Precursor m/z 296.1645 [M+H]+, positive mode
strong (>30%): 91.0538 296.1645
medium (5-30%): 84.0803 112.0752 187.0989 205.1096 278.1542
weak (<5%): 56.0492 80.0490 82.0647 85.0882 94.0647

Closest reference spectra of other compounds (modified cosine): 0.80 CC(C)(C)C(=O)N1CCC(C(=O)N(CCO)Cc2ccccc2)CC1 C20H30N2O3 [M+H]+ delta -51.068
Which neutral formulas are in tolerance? C19H21NO2 (0.0 ppm), C11H23ClFN5O (-1.0 ppm), C14H21F4NO (+4.4 ppm); 11 CHNOPSFCl formulas within 5 ppm
So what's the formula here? C19H21NO2
Fragment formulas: 278.1542 C19H20NO+; 205.1096 C12H15NO2+; 112.0752 C6H10NO+; 91.0538 C7H7+; 84.0803 C5H10N+
What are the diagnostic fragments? 91.0538 = benzyl/tropylium; 84.0803 = tetrahydropyridinium (piperidine type)
Tentative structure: O=C(c1ccc(OCc2ccccc2)cc1)C1CCNCC1
Which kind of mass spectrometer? Orbitrap ID-X
Energy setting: merged NCE 20/45/60
